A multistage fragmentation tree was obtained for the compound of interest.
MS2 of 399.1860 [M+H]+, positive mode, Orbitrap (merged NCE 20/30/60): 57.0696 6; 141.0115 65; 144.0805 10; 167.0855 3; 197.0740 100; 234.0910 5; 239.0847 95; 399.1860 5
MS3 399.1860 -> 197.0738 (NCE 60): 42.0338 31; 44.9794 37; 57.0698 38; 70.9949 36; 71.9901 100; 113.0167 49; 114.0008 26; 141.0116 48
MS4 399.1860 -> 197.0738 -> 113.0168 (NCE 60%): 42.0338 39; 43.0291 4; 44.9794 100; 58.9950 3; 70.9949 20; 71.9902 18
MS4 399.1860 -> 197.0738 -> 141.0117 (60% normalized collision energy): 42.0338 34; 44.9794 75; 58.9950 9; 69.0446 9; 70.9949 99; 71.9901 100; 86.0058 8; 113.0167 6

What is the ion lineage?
C21H27N4O2S+ -(C12H14N2O)-> C9H13N2OS+ -(C5H8O)-> C4H5N2S+
C21H27N4O2S+ -(C12H14N2O)-> C9H13N2OS+ -(C4H8)-> C5H5N2OS+
FORMULA	C21H26N4O2S
CLASS	Indoles and derivatives / Indoles
SMILES	CC(=O)N(CC(C)C)c1nc(C)c(C(=O)NCCc2c[nH]c3ccccc23)s1
